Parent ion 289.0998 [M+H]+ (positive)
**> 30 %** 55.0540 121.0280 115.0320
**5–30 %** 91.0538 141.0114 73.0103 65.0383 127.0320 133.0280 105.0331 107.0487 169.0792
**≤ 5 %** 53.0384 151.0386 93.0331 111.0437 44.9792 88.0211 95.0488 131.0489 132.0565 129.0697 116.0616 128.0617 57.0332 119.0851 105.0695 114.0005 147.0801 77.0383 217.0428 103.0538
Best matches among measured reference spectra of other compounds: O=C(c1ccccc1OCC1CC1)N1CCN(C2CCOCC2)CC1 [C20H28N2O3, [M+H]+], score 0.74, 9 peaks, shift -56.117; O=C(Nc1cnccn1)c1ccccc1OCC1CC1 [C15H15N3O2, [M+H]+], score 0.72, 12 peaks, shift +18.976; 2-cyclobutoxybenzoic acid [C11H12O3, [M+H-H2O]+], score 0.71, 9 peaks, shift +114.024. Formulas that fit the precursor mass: C15H16N2O2S (-2.5 ppm), C13H10F2N6 (-3.4 ppm), C16H17O3P (+3.4 ppm), C7H15ClF2N6O2 (+4.2 ppm); 21 CHNOPSFCl formulas within 5 ppm. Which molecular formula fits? C15H16N2O2S. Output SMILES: Cc1cnc(NC(=O)c2ccccc2OCC2CC2)s1. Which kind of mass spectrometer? Orbitrap ID-X. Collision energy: 60% (normalized).
